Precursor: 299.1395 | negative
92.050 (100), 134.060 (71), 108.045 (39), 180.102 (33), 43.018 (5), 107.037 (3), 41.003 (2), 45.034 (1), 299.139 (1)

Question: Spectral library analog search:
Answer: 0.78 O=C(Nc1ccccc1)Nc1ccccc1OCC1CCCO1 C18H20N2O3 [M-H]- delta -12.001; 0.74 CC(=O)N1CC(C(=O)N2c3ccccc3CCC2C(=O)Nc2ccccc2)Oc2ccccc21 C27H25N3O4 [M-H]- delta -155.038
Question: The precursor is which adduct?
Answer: [M-H]-
Question: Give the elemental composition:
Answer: C17H20N2O3
Question: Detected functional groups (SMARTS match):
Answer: urea, benzene ring
Question: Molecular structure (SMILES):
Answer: CCOCCOc1ccccc1NC(=O)Nc1ccccc1
Question: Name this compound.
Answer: N-[2-(2-ethoxyethoxy)phenyl]-N'-phenylurea
Question: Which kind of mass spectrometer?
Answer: Orbitrap ID-X
Question: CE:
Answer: NCE 20
